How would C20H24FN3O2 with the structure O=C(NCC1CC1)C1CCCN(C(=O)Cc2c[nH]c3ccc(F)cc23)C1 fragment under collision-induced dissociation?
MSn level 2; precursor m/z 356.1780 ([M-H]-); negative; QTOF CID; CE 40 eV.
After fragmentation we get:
idx | M/Z | int
:--- | :--- | :---
1 | 112.076 | 30
2 | 126.033 | 7
3 | 146.040 | 22
4 | 174.036 | 11
5 | 181.135 | 100
6 | 356.175 | 7
Ion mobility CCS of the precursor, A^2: 190.0
